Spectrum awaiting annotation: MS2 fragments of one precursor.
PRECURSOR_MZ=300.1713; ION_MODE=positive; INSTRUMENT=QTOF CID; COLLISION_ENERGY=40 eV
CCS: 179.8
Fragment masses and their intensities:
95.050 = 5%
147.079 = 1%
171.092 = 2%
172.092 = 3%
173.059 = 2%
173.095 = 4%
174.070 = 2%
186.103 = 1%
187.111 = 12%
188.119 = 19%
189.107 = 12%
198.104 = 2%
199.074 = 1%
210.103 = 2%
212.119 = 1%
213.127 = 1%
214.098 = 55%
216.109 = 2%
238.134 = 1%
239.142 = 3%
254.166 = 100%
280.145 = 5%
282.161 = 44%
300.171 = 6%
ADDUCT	[M+H]+
FORMULA	C17H21N3O2
RDBE	9
SMILES	Cn1c(C2CC2)nc2cc(NC(=O)C3(O)CCCC3)ccc21
